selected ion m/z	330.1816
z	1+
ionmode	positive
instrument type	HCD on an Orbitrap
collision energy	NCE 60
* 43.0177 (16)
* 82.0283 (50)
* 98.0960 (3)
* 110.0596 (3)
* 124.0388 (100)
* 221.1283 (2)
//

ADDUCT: [M+H]+
FORMULA: C18H23N3O3
SMILES: Cc1cc(OCC2CCCN(C(=O)c3c(C)noc3C)C2)ccn1
